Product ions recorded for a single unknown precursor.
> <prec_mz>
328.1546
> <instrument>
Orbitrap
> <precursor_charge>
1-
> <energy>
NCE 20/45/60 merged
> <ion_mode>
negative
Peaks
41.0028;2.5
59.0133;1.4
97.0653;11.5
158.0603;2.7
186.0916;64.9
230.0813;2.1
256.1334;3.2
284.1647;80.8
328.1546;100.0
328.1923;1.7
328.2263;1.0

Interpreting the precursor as [M-H]- gives M = 328.1546 + 1.0073, i.e. 329.1619 Da.
Candidate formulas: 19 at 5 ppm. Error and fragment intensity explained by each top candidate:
C11H27N3O6S -0.5 ppm, 100%
C9H21F2N7O4 -1.3 ppm, 100%
C19H23NO4 -2.5 ppm, 100%
C12H23N7O2S -4.6 ppm, 99%
Candidate C19H23NO4 preferred (-2.5 ppm, RDBE 9); candidates such as C11H27N3O6S achieve the same coverage only with more heteroatom kinds.
The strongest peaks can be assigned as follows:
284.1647 C18H22NO2-, loss of carbon dioxide (CO2)
256.1334 C16H18NO2-, loss of C3H4O2
186.0916 C12H12NO-, loss of C7H10O3
97.0653 C6H9O-, loss of C13H13NO3
Substructure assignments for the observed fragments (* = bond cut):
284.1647 *CC(C)(C)CC(=O)Nc1ccc2oc3c(c2c1)CCCC3
186.0916 *Nc1ccc2oc3c(c2c1)CCCC3
Solution: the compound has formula C19H23NO4 and SMILES CC(C)(CC(=O)O)CC(=O)Nc1ccc2oc3c(c2c1)CCCC3.
